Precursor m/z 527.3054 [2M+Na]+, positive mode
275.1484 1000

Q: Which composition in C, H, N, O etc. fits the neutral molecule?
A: C12H20N4O2
Q: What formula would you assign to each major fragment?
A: 275.1484 C12H20N4NaO2+
Q: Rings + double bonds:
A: 5
Q: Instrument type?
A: Bruker timsTOF Pro 2
Q: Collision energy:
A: 20 eV
Q: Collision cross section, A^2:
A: 216.4
